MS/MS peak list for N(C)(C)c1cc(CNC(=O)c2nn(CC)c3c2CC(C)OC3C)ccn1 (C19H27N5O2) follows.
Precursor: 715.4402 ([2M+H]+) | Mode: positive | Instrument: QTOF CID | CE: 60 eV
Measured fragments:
strong (>30%): 207.113 [C11H15N2O2+] 358.225 [C19H28N5O2+]
weak (<5%): 151.110 163.087 [C9H11N2O+] 208.107 [C10H14N3O2+] 208.121 340.214 [C19H26N5O+]
